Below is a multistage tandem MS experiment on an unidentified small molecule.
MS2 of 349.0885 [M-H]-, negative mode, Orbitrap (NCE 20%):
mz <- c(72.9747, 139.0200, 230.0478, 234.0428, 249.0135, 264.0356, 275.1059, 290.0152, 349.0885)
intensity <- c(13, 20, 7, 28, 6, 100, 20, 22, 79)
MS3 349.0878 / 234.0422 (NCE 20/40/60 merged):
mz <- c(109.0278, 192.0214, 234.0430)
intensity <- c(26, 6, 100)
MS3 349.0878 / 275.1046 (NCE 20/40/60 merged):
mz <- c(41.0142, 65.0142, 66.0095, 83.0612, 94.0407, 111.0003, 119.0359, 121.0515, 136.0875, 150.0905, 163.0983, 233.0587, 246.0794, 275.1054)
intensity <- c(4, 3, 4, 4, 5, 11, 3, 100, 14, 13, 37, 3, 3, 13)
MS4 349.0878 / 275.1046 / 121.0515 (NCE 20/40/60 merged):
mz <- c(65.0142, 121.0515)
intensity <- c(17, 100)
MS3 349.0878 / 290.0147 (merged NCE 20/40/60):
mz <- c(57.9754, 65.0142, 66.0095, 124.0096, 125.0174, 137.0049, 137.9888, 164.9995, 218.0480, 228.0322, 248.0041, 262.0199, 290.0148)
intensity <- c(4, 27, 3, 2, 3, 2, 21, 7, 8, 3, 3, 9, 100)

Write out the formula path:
C16H18ClN4OS-, minus C3H9N gives C13H9ClN3OS-
FORMULA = C16H19ClN4OS
SMILES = CCCNC(=O)CSc1cc(NCc2ccc(Cl)cc2)ncn1
